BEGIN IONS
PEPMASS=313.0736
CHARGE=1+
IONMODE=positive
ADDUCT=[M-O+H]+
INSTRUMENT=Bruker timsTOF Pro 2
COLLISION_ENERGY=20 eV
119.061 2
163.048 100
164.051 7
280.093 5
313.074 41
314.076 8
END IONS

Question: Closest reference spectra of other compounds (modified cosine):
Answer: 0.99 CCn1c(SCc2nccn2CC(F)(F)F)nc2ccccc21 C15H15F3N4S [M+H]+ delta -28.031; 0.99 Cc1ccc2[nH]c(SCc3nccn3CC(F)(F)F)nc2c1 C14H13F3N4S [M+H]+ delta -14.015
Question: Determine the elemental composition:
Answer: C13H11F3N4OS
Question: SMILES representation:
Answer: O=S(Cc1nccn1CC(F)(F)F)c1nc2ccccc2[nH]1
